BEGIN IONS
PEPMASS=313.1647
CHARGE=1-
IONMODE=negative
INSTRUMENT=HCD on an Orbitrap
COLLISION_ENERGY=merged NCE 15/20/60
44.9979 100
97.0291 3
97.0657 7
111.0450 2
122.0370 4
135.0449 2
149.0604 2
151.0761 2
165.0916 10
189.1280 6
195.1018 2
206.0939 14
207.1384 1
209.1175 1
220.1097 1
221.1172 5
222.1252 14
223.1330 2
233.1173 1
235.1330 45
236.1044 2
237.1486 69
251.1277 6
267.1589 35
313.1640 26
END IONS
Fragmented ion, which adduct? [M+HCOO]-. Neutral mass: 268.1675. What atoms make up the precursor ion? C16H25O6-. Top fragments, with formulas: 267.1589 C15H23O4-, 251.1277 C14H19O4-, 237.1486 C14H21O3-, 235.1330 C14H19O3-, 222.1252 C13H18O3-, 206.0939 C12H14O3-, 165.0916 C10H13O2-, 97.0657 C6H9O-. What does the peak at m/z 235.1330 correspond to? C14H19O3-. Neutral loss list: CH2O2 (formic acid from the adduct) to 267.1589. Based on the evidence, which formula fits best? C15H24O4. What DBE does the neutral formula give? 4. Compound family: Organic oxygen compounds > Organooxygen compounds > Carbonyl compounds. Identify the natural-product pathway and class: Terpenoids / Sesquiterpenoids / Drimane sesquiterpenoids. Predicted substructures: ketone; alcohol. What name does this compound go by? Ustusol a. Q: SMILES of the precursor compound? CC1=CC(=O)C2C(C)(C)C(O)CCC2(C)C1(O)CO. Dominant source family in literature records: Trichocomaceae.
